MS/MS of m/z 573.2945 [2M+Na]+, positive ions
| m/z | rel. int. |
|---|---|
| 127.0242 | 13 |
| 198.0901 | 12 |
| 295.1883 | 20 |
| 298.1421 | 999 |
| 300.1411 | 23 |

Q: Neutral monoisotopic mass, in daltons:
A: 275.1521
Q: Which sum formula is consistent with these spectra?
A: C16H21NO3
Q: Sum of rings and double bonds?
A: 7
Q: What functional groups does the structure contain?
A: ester; amide; methoxy; benzene ring
Q: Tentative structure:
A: COC(=O)CC(C)NC(=O)C1(c2ccccc2C)CC1
Q: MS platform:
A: Bruker timsTOF Pro 2
Q: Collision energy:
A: 60 eV
Q: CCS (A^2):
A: 239.7
